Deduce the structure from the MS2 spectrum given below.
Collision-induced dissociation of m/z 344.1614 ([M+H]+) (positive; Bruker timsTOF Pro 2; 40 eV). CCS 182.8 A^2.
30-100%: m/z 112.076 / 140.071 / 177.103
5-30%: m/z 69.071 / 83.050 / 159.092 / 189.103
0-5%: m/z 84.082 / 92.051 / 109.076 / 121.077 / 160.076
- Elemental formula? C18H21N3O4
- double_bond_equivalents: 10
- Annotated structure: CC1C(=O)N(CC(=O)Nc2cccc(N3CCCC3=O)c2)C(=O)C1C
